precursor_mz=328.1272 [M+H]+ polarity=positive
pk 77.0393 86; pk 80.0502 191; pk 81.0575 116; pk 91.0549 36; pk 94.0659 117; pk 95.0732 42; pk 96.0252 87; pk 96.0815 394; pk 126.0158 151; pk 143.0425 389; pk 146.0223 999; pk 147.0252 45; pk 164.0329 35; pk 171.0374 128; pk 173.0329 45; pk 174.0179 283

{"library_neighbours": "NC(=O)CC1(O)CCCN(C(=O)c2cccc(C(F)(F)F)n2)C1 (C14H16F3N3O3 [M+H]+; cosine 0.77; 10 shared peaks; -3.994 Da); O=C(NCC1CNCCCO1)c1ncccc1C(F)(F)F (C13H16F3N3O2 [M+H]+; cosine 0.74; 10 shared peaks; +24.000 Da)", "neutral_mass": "327.1195", "candidate_formulas": "C15H16F3N3O2 (+1.4 ppm), C20H19ClFN (+2.8 ppm), C15H19F2N3OS (-5.4 ppm); 51 CHNOPSFCl formulas within 10 ppm", "formula": "C15H16F3N3O2", "smiles": "Cc1noc(C)c1C(C)(C)NC(=O)c1ccc(C(F)(F)F)nc1", "instrument": "Bruker timsTOF Pro 2", "collision_energy": "60 eV", "ccs": "178.2"}
